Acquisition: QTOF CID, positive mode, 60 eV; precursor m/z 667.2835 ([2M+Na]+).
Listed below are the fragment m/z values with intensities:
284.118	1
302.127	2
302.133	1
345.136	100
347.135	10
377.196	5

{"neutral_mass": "322.1463", "formula": "C15H22N4O2S"}
